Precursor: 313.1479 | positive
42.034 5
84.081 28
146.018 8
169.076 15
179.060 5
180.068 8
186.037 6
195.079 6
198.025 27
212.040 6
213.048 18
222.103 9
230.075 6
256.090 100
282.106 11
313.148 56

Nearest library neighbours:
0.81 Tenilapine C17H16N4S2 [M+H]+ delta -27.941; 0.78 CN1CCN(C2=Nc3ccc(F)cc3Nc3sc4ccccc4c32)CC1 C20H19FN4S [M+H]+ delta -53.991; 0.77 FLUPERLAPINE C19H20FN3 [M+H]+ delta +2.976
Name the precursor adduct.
[M+H]+
Neutral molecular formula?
C17H20N4S
Any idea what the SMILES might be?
Cc1cc2c(s1)Nc1ccccc1N=C2N1CCN(C)CC1
Which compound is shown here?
olanzapine
Instrument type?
Orbitrap ID-X, MSn scans merged into one pseudo-MS2
Energy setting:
NCE 20/30/40/45/60 merged
